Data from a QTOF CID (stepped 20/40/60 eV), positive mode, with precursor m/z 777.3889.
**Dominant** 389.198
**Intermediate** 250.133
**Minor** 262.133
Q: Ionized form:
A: [2M+H]+
Q: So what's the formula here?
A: C23H24N4O2
Q: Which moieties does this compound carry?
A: amide; benzene ring; pyrrolidine; pyrazole
Q: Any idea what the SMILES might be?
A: CC(=O)N1CCC(C(=O)Nc2cc(-c3ccc(C)cc3)nn2-c2ccccc2)C1
